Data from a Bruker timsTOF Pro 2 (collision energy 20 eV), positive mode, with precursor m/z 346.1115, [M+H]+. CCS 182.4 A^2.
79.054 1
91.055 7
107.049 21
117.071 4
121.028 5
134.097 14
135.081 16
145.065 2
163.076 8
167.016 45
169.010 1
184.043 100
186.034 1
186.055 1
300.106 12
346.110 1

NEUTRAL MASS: 345.1035
FORMULA: C18H19NO4S
SMILES: CCC(NC(=O)c1ccc(S(C)=O)cc1)(C(=O)O)c1ccccc1
NAME: 2-[(4-methanesulfinylphenyl)formamido]-2-phenylbutanoic acid
